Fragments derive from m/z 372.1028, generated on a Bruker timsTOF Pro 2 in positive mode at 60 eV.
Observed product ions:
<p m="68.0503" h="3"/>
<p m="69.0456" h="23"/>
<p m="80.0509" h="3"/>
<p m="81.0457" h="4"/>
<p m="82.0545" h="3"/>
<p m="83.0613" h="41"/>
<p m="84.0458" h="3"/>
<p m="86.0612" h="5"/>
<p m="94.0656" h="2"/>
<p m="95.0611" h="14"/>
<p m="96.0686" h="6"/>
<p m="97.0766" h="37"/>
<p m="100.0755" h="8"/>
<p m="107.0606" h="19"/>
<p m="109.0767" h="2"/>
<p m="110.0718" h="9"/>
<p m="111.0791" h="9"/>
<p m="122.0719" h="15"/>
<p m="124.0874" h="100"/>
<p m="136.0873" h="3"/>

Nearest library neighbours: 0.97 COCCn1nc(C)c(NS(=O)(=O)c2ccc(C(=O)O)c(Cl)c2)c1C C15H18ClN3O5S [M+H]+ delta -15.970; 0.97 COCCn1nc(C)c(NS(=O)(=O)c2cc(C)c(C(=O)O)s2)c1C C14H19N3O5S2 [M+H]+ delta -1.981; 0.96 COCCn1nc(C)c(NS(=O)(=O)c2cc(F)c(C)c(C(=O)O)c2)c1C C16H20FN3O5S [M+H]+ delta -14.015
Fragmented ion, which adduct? [M+H]+
Neutral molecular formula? C15H18FN3O5S
Elemental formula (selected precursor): C15H19FN3O5S+
What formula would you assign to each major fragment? 124.0874 C6H10N3+, 110.0718 C5H8N3+, 107.0606 C6H7N2+, 97.0766 C5H9N2+, 96.0686 C5H8N2+
Give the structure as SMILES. COCCn1nc(C)c(NS(=O)(=O)c2ccc(C(=O)O)cc2F)c1C
Name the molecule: 3-fluoro-4-{[1-(2-methoxyethyl)-3,5-dimethyl-1H-pyrazol-4-yl]sulfamoyl}benzoic acid
